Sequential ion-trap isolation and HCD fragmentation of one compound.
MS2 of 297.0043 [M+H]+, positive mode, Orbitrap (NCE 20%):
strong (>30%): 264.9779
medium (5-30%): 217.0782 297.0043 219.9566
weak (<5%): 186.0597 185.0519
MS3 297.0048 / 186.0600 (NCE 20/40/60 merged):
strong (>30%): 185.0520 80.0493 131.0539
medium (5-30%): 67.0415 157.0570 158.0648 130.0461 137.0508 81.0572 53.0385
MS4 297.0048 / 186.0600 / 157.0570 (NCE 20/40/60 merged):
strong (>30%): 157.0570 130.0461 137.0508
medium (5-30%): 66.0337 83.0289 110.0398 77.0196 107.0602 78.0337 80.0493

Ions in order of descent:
C9H12BrF2N2O2+, minus CH4BrO gives C8H8F2N2O+, minus CHO gives C7H7F2N2+
1. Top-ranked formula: C9H11BrF2N2O2
2. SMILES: COC(=O)c1cc(Br)cn1CC(F)(F)CN
